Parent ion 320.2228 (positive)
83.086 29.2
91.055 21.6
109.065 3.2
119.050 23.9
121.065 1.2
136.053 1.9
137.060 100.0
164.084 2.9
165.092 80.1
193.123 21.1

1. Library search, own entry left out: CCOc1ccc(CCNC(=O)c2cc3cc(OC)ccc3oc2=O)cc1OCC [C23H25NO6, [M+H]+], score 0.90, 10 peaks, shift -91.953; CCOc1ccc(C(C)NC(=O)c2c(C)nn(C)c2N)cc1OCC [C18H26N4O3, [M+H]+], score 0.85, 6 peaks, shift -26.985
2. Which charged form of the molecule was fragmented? [M+H]+
3. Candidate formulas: C19H29NO3 (+2.4 ppm), C17H26FN5 (-5.3 ppm), C14H27F2N5O (-8.9 ppm); 10 CHNOPSFCl formulas within 10 ppm
4. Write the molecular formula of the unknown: C19H29NO3
5. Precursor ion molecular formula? C19H30NO3+
6. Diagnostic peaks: 91.055 = benzyl/tropylium
7. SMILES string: CCOc1ccc(CCNC(=O)C2CCCCC2)cc1OCC
8. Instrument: Bruker timsTOF Pro 2
9. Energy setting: 40 eV
10. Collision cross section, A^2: 181.6
